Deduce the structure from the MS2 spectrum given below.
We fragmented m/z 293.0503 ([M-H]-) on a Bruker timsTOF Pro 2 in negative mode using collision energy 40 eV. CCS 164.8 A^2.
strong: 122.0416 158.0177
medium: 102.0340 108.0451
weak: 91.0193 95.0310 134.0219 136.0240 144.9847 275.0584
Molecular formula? C14H12ClFN2O2. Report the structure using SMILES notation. c1cc(C)[nH]c(=O)c1C(=O)N(C)c1ccc(F)c(Cl)c1.
